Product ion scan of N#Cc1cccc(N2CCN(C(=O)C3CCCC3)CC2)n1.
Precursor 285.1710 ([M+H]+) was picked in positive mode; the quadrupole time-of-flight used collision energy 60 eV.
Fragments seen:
67.055:2[C5H7+] 69.070:87[C5H9+] 76.018:8[C5H2N+] 92.050:10[C6H6N+] 93.045:6[C5H5N2+] 103.030:84[C6H3N2+] 105.045:5[C6H5N2+] 119.062:38[C7H7N2+] 120.056:26[C6H6N3+] 130.041:3[C7H4N3+] 132.057:6[C7H6N3+] 144.056:16[C8H6N3+] 146.072:100[C8H8N3+] 157.062:3 172.087:10[C10H10N3+] 189.023:5
CCS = 172.1
